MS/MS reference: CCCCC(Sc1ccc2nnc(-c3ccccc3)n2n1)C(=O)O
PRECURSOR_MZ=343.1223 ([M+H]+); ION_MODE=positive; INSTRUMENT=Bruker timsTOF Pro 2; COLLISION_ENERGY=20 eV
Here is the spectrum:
peak_mz	Rel. Int. (%)	Ion
101.0423	8	C5H9S+
197.0826	31	C11H9N4+
198.0665	100
215.0932	20
229.0534	3	C11H9N4S+
315.1275	12	C16H19N4OS+
343.1225	69	C17H19N4O2S+
Collision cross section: 179.5
